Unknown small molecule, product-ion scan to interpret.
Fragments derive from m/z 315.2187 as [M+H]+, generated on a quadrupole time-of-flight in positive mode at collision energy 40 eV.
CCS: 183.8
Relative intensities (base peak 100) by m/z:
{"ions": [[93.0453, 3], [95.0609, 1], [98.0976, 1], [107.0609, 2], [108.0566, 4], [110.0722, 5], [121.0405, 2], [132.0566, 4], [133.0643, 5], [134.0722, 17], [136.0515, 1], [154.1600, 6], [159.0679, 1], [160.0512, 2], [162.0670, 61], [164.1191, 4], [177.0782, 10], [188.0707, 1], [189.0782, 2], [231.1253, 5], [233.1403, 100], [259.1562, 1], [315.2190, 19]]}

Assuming [M+H]+, subtracting the adduct gives 315.2187 - 1.0073 = 314.2114 Da for the neutral.
How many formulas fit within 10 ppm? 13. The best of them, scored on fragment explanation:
C18H26N4O +2.4 ppm, 99%
C8H24F2N10O +3.7 ppm, 46%
C18H34S2 +3.9 ppm, 50%
C13H26F4N4 +6.6 ppm, 45%
C11H23FN10 +7.3 ppm, 62%
Unlike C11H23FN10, C18H26N4O can explain m/z 162.0670, namely as C8H8N3O+.
The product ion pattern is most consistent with C18H26N4O (mass error +2.4 ppm, RDBE 8).
Sub-formulas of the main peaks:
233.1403 C12H17N4O+, loss of C6H10
231.1253 C12H15N4O+, loss of C6H12
177.0782 C8H9N4O+, loss of C10H18
162.0670 C8H8N3O+, loss of C10H19N
154.1600 C10H20N+, loss of C8H7N3O
134.0722 C7H8N3+, loss of C11H19NO
132.0566 C7H6N3+, loss of C11H21NO
Which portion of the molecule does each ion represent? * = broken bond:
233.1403 *N(CC(C)C)C(=O)c1ccc2nnc(C)n2c1
231.1253 *N(CC(C)C)C(=O)c1ccc2nnc(C)n2c1
177.0782 *N(*)C(=O)c1ccc2nnc(C)n2c1
162.0670 *C(=O)c1ccc2nnc(C)n2c1
Verdict: c1cc2nnc(C)n2cc1C(=O)N(CC(C)C)C1CCCCC1 (formula C18H26N4O).
